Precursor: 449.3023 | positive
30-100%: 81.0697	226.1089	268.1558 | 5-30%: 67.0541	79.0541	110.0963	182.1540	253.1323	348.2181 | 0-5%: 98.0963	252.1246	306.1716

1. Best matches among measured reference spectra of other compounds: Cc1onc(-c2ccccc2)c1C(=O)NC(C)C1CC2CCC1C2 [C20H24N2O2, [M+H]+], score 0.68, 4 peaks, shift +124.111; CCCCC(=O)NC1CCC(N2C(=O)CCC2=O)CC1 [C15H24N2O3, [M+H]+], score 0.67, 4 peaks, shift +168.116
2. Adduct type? [M+H]+
3. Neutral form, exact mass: 448.2951
4. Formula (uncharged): C26H36N6O
5. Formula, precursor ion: C26H37N6O+
6. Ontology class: Benzopyrazoles / Indazoles
7. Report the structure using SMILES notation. CC(C)c1c2cc(-c3ccnc(NC4CCC(NC5CCOCC5)CC4)n3)ccc2nn1C
8. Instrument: Orbitrap ID-X
9. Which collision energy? NCE 60%
